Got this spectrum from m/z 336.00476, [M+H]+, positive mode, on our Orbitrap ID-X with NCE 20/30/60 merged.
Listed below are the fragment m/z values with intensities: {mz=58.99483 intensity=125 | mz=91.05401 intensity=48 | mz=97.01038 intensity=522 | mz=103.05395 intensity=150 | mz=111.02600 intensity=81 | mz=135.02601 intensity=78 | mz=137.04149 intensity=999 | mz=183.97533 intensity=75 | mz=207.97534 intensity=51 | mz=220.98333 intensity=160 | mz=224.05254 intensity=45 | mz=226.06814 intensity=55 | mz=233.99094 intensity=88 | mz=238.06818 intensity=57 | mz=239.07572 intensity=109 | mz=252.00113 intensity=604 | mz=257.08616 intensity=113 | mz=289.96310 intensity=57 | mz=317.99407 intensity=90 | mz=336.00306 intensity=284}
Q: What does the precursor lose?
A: H2O (water) to 317.99407, Br (a bromine radical) to 257.08616
Q: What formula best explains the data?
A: C15H14BrNOS
Q: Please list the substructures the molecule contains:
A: aniline nitrogen; benzene ring; thiophene; aryl bromide
Q: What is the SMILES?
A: O1CCC2C(c3cccs3)Nc3ccc(Br)cc3C12
